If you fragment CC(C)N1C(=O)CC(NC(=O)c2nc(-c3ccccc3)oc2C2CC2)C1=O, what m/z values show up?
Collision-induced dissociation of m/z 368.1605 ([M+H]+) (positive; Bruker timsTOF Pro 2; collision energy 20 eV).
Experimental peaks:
<peaks>
• m=184.076;h=7.8 "C12H10NO+"
• m=212.071;h=100.0 "C13H10NO2+"
• m=255.113;h=14.1 "C15H15N2O2+"
• m=281.092;h=4.0 "C16H13N2O3+"
• m=340.166;h=3.7 "C19H22N3O3+"
• m=350.150;h=7.1 "C20H20N3O3+"
• m=368.161;h=37.3 "C20H22N3O4+"
</peaks>
Collision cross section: 195.5
